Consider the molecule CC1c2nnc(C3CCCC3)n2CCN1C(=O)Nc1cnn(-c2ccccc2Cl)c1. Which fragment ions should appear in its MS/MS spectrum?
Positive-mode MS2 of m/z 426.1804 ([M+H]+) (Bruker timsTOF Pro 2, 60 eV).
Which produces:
- S > 30 %: 164.118 [C9H14N3+]
- M 5–30 %: 70.066 [C4H8N+], 96.056 [C4H6N3+], 138.103 [C7H12N3+], 191.130 [C10H15N4+], 192.137, 207.161 [C11H19N4+]
- W ≤ 5 %: 122.072 [C6H8N3+], 135.079, 138.011, 205.145 [C11H17N4+], 220.028 [C10H7ClN3O+]
Collision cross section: 203.1
